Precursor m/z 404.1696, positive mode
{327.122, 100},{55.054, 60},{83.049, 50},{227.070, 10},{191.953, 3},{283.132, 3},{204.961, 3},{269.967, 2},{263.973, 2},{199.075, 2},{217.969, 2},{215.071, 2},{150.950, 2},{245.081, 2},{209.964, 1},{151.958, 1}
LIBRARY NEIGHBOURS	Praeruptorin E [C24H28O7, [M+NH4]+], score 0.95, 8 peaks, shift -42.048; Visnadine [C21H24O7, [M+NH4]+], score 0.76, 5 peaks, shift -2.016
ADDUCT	[M+NH4]+
FORMULA	C21H22O7
FRAGMENTS	327.122 C19H19O5+; 227.070 C14H11O3+; 83.049 C5H7O+; 55.054 C4H7+
CLASS	Phenylpropanoids and polyketides > Coumarins and derivatives > Pyranocoumarins
SMILES	CC=C(C)C(=O)OC1C(OC(C)=O)c2c(ccc3ccc(=O)oc23)OC1(C)C
NAME	DL-Praeruptorin A
MAIN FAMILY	Apiaceae
INSTRUMENT	Orbitrap ID-X
COLLISION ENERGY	stepped or merged NCE 15/20/60
